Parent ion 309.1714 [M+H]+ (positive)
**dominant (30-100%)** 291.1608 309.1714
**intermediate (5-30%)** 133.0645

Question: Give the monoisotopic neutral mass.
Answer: 308.1637
Question: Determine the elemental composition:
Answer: C18H20N4O
Question: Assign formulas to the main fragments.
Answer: 291.1608 C18H19N4+; 133.0645 C9H9O+
Question: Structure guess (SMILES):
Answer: Cc1ccc(C(=O)Nc2cccn3nc(C(C)C)nc23)cc1C
Question: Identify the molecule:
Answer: 3,4-DIMETHYL-N-[2-(PROPAN-2-YL)-[1,2,4]TRIAZOLO[1,5-A]PYRIDIN-8-YL]BENZAMIDE
Question: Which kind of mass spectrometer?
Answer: Orbitrap ID-X
Question: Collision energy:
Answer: NCE 20
